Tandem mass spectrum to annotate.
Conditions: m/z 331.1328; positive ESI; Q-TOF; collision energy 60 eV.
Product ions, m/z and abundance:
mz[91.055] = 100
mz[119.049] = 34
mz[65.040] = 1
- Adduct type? [M+H]+
- Neutral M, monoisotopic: 330.1247
- Give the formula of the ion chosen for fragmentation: C17H20ClN4O+
- Key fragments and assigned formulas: 119.049 C8H7O+; 91.055 C7H7+
- Which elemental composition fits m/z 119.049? C8H7O+
- Single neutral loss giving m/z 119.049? C9H13ClN4
- Which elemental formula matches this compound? C17H19ClN4O
- Rings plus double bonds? 10
- Structural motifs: amide; benzene ring; piperidine; pyrimidine; aryl chloride
- SMILES: Cc1ccc(C(=O)N2CCC(Nc3ncc(Cl)cn3)CC2)cc1
